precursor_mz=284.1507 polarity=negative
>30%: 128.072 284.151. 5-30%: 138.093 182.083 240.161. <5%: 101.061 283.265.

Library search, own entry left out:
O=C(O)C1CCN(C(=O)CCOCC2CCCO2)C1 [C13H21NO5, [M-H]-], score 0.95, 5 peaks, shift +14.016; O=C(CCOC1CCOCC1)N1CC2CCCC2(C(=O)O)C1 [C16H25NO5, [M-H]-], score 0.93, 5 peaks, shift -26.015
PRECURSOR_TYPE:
[M-H]-
Neutral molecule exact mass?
285.1576
Top-ranked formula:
C14H23NO5
Parent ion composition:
C14H22NO5-
Annotate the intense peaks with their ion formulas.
240.161 C13H22NO3-, 182.083 C9H12NO3-, 138.093 C8H12NO-, 128.072 C6H10NO2-
Q: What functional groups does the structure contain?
carboxylic acid; amide; piperidine
Exam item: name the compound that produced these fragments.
1-{3-[(oxolan-2-yl)methoxy]propanoyl}piperidine-3-carboxylic acid
Structure, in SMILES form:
O=C(O)C1CCCN(C(=O)CCOCC2CCCO2)C1
Which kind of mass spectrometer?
Bruker timsTOF Pro 2
Which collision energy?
20 eV
CCS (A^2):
167.3
